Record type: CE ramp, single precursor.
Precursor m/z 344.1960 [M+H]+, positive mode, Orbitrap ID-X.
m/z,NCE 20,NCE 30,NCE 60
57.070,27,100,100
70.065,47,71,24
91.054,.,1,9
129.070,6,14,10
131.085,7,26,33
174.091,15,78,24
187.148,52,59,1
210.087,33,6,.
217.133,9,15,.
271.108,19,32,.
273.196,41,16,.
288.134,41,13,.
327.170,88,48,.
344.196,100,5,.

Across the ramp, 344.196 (C19H26N3O3+) is the base peak at the low end and 57.070 (C4H9+) at the high end.
- What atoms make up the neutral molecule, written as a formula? C19H25N3O3
- What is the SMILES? CC(C)(C)c1ccc(C2CCCN2C(=O)CC2NC(=O)NC2=O)cc1
